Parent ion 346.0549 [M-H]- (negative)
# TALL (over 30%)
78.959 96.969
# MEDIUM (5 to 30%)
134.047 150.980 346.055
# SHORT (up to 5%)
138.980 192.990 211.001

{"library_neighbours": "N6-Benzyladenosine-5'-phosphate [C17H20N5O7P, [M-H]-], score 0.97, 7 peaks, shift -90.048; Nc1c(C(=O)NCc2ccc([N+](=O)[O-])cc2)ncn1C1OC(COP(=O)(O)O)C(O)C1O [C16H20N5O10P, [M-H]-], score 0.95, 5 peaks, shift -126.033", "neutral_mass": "347.0631", "candidate_formulas": "C11H17Cl2F2N3O3 (+1.9 ppm), C10H14N5O7P (-2.6 ppm), C10H11F2N7O3S (+2.8 ppm), C15H20Cl2NO2P (+3.8 ppm); 51 CHNOPSFCl formulas within 5 ppm", "formula": "C10H14N5O7P", "fragments": "134.047 C5H4N5-, 96.969 H2O4P-, 78.959 O3P-", "rdbe": "7", "name": "5'-adenylic acid", "smiles": "Nc1ncnc2c1ncn2C1OC(COP(=O)(O)O)C(O)C1O", "reported_from": "Homo sapiens, Caenorhabditis elegans, among others", "instrument": "Orbitrap ID-X", "collision_energy": "NCE 30%"}
